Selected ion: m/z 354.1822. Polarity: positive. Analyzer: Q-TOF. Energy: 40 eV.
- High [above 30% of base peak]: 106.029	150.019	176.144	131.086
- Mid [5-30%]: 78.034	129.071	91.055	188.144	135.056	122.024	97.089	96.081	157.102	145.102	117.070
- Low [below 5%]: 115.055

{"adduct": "[M+H]+", "formula": "C20H23N3O3", "smiles": "CN1CCCC(CNC(=O)c2ccc(C(=O)O)nc2)C1c1ccccc1", "name": "rac-5-({[(2R,3S)-1-methyl-2-phenylpiperidin-3-yl]methyl}carbamoyl)pyridine-2-carboxylic acid"}
